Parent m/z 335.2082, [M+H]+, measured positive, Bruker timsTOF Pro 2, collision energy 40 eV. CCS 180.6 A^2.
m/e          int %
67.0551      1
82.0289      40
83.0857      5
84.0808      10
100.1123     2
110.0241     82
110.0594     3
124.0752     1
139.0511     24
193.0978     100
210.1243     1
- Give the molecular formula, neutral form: C17H26N4O3
- What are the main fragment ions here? 193.0978 C10H13N2O2+, 110.0241 C5H4NO2+, 82.0289 C4H4NO+
- Equivalents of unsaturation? 7
- Groups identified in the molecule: amide, urea, piperidine
- Inferred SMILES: Cc1cc(C(=O)N2CCC(NC(=O)NC3CCCCC3)CC2)on1
- Name: 1-cyclohexyl-3-[1-(3-methyl-1,2-oxazole-5-carbonyl)piperidin-4-yl]urea
